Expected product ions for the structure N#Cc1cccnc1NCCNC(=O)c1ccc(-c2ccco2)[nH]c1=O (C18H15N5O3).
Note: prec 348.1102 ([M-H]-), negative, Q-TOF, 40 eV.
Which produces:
91.0298 3 C5H3N2-
118.0407 100 C6H4N3-
132.0453 8 C8H6NO-
160.0404 9 C9H6NO2-
161.0830 8 C8H9N4-
185.0349 3 C10H5N2O2-
203.0467 6 C10H7N2O3-
229.0613 6 C12H9N2O3-
